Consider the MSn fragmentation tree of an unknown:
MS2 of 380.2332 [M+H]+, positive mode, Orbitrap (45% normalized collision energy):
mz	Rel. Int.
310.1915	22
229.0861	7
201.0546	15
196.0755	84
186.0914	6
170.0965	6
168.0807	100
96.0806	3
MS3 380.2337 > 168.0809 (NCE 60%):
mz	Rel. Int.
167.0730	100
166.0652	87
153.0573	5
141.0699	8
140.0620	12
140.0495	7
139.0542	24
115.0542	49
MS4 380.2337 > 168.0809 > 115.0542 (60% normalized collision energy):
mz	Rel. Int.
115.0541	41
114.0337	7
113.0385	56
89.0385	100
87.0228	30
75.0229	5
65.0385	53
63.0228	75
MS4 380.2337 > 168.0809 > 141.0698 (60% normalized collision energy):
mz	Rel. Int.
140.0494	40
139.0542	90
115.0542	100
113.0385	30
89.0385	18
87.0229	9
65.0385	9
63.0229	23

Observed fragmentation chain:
C23H30N3O2+ -(C11H20N2O2)-> C12H10N+ -(C3H3N)-> C9H7+
C23H30N3O2+ -(C11H20N2O2)-> C12H10N+ -(CHN)-> C11H9+
formula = C23H29N3O2
smiles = CC(C)C(=O)NCC1CCCN(C(=O)c2c3c(nc4ccccc24)CCC3)C1
